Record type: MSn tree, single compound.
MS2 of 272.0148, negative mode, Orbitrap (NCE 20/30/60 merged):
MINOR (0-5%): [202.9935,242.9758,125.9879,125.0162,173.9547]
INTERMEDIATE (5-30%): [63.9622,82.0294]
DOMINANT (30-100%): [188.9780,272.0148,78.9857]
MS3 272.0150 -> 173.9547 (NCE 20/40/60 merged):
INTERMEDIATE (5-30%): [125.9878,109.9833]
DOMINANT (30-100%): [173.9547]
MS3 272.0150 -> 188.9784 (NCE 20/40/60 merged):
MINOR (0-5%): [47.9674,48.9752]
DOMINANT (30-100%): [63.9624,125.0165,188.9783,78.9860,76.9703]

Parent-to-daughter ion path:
C11H11ClNO3S- -(C5H8NO)-> C6H3ClO2S-
C11H11ClNO3S- -(C4H5NO)-> C7H6ClO2S-
1. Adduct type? [M-H]-
2. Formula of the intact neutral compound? C11H12ClNO3S
3. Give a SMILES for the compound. CS(=O)(=O)c1cc(C(=O)NC2CC2)ccc1Cl
4. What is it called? 4-chloro-N-cyclopropyl-3-methanesulfonylbenzamide
